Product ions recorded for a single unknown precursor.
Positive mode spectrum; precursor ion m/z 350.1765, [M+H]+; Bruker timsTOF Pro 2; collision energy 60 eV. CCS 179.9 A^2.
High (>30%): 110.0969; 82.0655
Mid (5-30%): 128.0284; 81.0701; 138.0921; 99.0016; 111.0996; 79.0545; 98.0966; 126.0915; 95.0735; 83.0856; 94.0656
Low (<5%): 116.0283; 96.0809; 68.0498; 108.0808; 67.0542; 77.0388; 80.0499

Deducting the [M+H]+ adduct from the precursor gives 350.1765 - 1.0073 = 349.1692 Da.
Mass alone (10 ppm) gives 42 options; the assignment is C15H23N7OS, error +2.1 ppm, RDBE 8.
Explained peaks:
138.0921 C8H12NO+, loss of C7H12N6S
128.0284 C4H6N3S+, loss of C11H18N4O
110.0969 C7H12N+, loss of C8H12N6OS
99.0016 C3H3N2S+, loss of C12H21N5O
82.0655 C5H8N+, loss of C10H16N6OS
81.0701 C6H9+, loss of C9H15N7OS
79.0545 C6H7+, loss of C9H17N7OS
Which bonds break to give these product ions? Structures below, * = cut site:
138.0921 *CC1CCCCN1CC(*)=O
110.0969 *CC1CCCCN1C*
99.0016 *c1nnc(C)s1
82.0655 *C1CCCCN1*
Top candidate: 2-{2-[(3,5-dimethyl-1H-1,2,4-triazol-1-yl)methyl]piperidin-1-yl}-N-(5-methyl-1,3,4-thiadiazol-2-yl)acetamide, C15H23N7OS, SMILES Cc1nc(C)n(CC2CCCCN2CC(=O)Nc2nnc(C)s2)n1
Without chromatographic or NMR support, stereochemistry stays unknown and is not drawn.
